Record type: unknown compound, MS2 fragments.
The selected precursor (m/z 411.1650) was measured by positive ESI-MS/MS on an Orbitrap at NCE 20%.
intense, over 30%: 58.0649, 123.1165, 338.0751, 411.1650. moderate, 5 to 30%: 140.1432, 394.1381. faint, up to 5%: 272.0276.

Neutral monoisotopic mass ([M+H]+): 411.1650 - 1.0073 = 410.1577 Da
Allowing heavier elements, C20H31BrN2O2 fits at +2.0 ppm (RDBE 6).
Annotated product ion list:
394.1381 C20H29BrNO2+, loss of ammonia (H3N)
338.0751 C16H21BrNO2+, loss of C4H11N
272.0276 C11H15BrNO2+, loss of C9H17N
140.1432 C9H18N+, loss of C11H14BrNO2
123.1165 C9H15+, loss of C11H17BrN2O2
58.0649 C3H8N+, loss of C17H24BrNO2
Substructures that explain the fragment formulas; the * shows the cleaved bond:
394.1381 *C(C)(C)CC(CC(*)(C)C)NC(=O)COc1ccc(C(C)C)cc1Br
272.0276 *NC(=O)COc1ccc(C(C)C)cc1Br
140.1432 *C1CC(C)(C)NC(C)(C)C1
We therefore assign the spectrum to CC(C)c1ccc(OCC(=O)NC2CC(C)(C)NC(C)(C)C2)c(Br)c1, a compound of formula C20H31BrN2O2.
Isomers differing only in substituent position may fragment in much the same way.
